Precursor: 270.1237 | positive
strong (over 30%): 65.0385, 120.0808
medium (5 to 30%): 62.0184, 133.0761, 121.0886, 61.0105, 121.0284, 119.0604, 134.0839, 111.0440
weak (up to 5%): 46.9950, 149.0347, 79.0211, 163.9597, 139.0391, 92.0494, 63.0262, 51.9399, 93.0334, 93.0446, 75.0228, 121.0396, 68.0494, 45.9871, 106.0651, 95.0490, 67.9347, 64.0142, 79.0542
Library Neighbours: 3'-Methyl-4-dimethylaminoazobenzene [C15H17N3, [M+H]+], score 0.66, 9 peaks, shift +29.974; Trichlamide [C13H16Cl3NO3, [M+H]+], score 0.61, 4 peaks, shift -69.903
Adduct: [M+H]+
Formula: C15H15N3O2
Fragments: 133.0761 C8H9N2+, 121.0886 C8H11N+, 121.0284 C7H5O2+, 120.0808 C8H10N+, 119.0604 C7H7N2+
Smiles: CN(C)c1ccc(N=Nc2ccc(C(=O)O)cc2)cc1
Instrument: Orbitrap ID-X
Collision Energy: NCE 60%
